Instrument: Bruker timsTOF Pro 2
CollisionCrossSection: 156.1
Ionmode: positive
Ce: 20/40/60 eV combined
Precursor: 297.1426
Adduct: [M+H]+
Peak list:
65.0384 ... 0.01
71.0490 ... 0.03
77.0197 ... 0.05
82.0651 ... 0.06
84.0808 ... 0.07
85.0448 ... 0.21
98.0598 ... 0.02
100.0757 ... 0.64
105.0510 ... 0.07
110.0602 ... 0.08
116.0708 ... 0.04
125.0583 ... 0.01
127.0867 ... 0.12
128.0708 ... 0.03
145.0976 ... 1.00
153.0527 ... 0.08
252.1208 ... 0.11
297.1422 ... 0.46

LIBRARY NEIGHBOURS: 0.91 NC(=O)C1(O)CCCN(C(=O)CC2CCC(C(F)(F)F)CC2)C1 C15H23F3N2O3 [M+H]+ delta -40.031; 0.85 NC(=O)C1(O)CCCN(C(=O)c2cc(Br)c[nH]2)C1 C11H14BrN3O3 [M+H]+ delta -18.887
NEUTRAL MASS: 296.1348
FORMULA: C12H19F3N2O3
SMILES: CC(C)(CC(=O)N1CCCC(O)(C(N)=O)C1)C(F)(F)F
